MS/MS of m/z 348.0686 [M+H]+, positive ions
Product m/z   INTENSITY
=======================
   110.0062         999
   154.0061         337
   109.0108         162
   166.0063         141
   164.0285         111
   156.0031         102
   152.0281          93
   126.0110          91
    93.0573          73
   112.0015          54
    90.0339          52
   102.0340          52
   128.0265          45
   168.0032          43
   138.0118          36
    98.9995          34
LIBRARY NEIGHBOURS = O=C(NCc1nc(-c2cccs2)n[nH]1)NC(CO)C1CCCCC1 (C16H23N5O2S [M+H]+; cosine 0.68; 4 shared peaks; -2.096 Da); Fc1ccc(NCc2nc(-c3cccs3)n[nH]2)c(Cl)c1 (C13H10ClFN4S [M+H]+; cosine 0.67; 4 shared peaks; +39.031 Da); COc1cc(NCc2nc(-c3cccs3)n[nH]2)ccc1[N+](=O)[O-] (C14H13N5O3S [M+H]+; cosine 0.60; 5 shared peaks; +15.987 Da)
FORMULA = C15H14ClN5OS
GROUPS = amide; aniline nitrogen; benzene ring; thiophene; aryl chloride
NAME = 2-chloro-N-methyl-4-({[3-(thiophen-2-yl)-1H-1,2,4-triazol-5-yl]methyl}amino)benzamide
SMILES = N(Cc1nc(-c2cccs2)n[nH]1)c1ccc(C(=O)NC)c(Cl)c1
INSTRUMENT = Bruker timsTOF Pro 2
COLLISION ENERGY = 60 eV
CCS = 185.5
